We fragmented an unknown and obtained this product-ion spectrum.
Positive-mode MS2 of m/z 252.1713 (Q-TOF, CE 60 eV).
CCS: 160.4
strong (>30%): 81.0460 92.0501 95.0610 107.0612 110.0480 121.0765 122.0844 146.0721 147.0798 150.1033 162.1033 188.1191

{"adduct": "[M+H]+", "precursor_ion": "C13H22N3O2+", "formula": "C13H21N3O2", "smiles": "COC1CN(c2ccnc(C(C)C)n2)CC1OC", "name": "4-[(3R,4S)-3,4-dimethoxypyrrolidin-1-yl]-2-(propan-2-yl)pyrimidine"}
